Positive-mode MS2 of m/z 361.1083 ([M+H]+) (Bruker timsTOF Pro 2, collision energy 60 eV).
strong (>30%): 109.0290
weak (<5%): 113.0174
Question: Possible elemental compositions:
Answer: C13H10F2N10O (+0.9 ppm), C15H16N6O3S (+1.6 ppm), C15H16F4N4S (-6.0 ppm), C23H17FOS (+7.2 ppm); 118 CHNOPSFCl formulas within 10 ppm
Question: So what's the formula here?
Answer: C15H16N6O3S
Question: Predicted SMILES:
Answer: Cc1occc1C(=O)Nc1nc(CC(=O)NCCn2ccnn2)cs1
Question: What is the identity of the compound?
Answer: 2-methyl-N-[4-({[2-(1H-1,2,3-triazol-1-yl)ethyl]carbamoyl}methyl)-1,3-thiazol-2-yl]furan-3-carboxamide
